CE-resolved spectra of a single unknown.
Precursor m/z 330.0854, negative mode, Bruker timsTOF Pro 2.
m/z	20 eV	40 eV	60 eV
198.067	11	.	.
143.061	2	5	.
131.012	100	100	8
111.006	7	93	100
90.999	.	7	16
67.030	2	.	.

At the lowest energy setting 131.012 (C6H2F3-) is the base peak; at the highest, 111.006 (C6HF2-) is.
ADDUCT: [M-H]-
FORMULA: C17H12F3N3O
SMILES: O=C(NCc1ccccc1-n1ccnc1)c1c(F)cc(F)cc1F
